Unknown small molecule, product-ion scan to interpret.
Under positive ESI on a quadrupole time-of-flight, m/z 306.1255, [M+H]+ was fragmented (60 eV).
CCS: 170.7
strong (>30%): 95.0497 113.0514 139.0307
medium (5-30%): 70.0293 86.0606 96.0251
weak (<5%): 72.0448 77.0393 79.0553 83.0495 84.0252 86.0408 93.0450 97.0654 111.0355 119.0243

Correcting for [M+H]+, the parent compound comes out at 306.1255 - 1.0073 = 305.1182 Da.
Mass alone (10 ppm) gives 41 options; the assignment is C15H16FN3O3, error +2.1 ppm, RDBE 9.
Fragment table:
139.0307 C6H4FN2O+, loss of C9H13NO2
113.0514 C5H6FN2+, loss of C10H11NO3
96.0251 C5H3FN+, loss of C10H14N2O3
95.0497 C6H7O+, loss of C9H10FN3O2
86.0606 C4H8NO+, loss of C11H9FN2O2
83.0495 C5H7O+, loss of C10H10FN3O2
70.0293 C3H4NO+, loss of C12H13FN2O2
Fragment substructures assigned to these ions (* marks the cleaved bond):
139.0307 *C(=O)Nc1ccncc1F
113.0514 *Nc1ccncc1F
96.0251 *c1ccncc1F
95.0497 *C(*)c1ccc(C)o1
Spectrum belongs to N-(3-fluoropyridin-4-yl)-3-(5-methylfuran-2-yl)morpholine-4-carboxamide (C15H16FN3O3); structure given as Cc1ccc(C2COCCN2C(=O)Nc2ccncc2F)o1.
